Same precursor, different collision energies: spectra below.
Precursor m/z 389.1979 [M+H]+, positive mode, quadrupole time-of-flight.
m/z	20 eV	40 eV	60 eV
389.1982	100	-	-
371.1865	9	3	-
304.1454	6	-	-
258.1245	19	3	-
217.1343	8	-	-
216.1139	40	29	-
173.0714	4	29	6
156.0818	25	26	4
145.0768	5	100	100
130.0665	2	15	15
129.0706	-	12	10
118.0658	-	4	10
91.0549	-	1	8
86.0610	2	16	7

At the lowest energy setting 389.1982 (C23H25N4O2+) is the base peak; at the highest, 145.0768 (C9H9N2+) is.
Key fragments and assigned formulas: 258.1245 C14H16N3O2+, 216.1139 C12H14N3O+, 173.0714 C10H9N2O+, 156.0818 C11H10N+, 145.0768 C9H9N2+, 130.0665 C9H8N+, 129.0706 C10H9+, 118.0658 C8H8N+
Formula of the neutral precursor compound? C23H24N4O2
Connectivity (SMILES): Cn1nc(CC(=O)N2CCOCC2Cc2c[nH]c3ccccc23)c2ccccc21
Name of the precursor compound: 1-{3-[(1H-indol-3-yl)methyl]morpholin-4-yl}-2-(1-methyl-1H-indazol-3-yl)ethan-1-one
